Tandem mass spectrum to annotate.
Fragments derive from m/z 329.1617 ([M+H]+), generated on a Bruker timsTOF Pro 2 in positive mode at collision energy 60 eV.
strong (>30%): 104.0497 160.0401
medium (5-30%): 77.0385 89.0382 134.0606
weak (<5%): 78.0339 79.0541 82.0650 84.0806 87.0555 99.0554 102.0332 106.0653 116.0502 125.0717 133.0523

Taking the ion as [M+H]+, the neutral mass is 329.1617 - 1.0073 = 328.1544 Da.
Mass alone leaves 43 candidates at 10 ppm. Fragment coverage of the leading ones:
C10H20N10OS +0.6 ppm, 100%
C14H21FN4O4 -0.8 ppm, 100%
C17H20N4O3 +2.7 ppm, 100%
C12H21ClN8O +5.3 ppm, 100%
Tied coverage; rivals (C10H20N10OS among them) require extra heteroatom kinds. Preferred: C17H20N4O3, +2.7 ppm, RDBE 10.
Key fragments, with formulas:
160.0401 C9H6NO2+, loss of C8H15N3O
134.0606 C8H8NO+, loss of C9H13N3O2
116.0502 C8H6N+, loss of C9H15N3O3
104.0497 C7H6N+, loss of C10H15N3O3
99.0554 C4H7N2O+, loss of C13H14N2O2
78.0339 C5H4N+, loss of C12H17N3O3
77.0385 C6H5+, loss of C11H16N4O3
Pretty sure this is Cc1ccc2oc(C(=O)N3CCCC(N4CCNC4=O)C3)cc2n1 - formula checks out as C17H20N4O3.
